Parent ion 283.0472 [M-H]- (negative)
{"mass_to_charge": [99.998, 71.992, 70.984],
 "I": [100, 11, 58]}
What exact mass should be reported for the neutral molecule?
284.0543
Formulas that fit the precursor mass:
C11H10F2N4OS (+0.5 ppm), C7H13ClF4N2O3 (-2.1 ppm), C8H17ClN4OS2 (+4.4 ppm); 45 CHNOPSFCl formulas within 10 ppm
Suggest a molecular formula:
C11H10F2N4OS
SMILES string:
O=C(NCCc1cc(F)cc(F)c1)Nc1cnns1
Name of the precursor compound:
1-[2-(3,5-difluorophenyl)ethyl]-3-(1,2,3-thiadiazol-5-yl)urea
Which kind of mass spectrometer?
Bruker timsTOF Pro 2
Which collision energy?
40 eV
Collision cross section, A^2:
161.8
